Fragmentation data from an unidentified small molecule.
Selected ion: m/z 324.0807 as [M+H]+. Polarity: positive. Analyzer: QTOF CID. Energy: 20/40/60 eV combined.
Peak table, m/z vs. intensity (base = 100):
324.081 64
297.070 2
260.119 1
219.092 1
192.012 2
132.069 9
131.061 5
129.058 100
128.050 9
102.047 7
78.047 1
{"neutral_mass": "323.0728", "precursor_ion": "C17H14N3O2S+", "fragments": "132.069 C8H8N2+, 129.058 C9H7N+, 128.050 C9H6N+", "formula": "C17H13N3O2S", "smiles": "N#CCc1ccc(NS(=O)(=O)c2ccc3ncccc3c2)cc1"}
